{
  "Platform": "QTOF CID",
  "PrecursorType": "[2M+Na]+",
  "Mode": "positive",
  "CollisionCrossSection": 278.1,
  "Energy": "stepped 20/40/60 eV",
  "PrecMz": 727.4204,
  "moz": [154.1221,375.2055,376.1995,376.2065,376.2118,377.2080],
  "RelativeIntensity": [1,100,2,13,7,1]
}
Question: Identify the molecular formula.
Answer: C22H28N2O2
Question: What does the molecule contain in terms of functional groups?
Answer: amide, tertiary amine, benzene ring, morpholine
Question: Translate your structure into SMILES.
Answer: CCC(C(=O)NCC1CN(Cc2ccccc2)CCO1)c1ccccc1
Question: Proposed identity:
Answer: N-[(4-benzylmorpholin-2-yl)methyl]-2-phenylbutanamide
